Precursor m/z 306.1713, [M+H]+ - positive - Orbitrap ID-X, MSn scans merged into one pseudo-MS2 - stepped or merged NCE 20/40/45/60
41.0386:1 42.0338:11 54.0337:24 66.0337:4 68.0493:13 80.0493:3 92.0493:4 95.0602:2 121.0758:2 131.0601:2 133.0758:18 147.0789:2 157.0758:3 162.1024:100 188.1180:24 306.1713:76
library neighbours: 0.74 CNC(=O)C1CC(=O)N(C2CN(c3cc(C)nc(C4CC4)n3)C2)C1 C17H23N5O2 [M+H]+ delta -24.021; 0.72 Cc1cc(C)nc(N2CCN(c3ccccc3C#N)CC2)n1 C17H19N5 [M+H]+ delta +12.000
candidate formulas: C18H19N5 (-0.1 ppm), C14H24FNO5 (+0.6 ppm), C10H23N7O2S (+2.1 ppm), C15H20FN5O (-3.8 ppm); 8 CHNOPSFCl formulas within 5 ppm
formula: C18H19N5
fragments: 188.1180 C11H14N3+; 162.1024 C9H12N3+; 54.0337 C3H4N+
smiles: Cc1cc(N2CC(n3cnc4ccccc43)C2)nc(C2CC2)n1
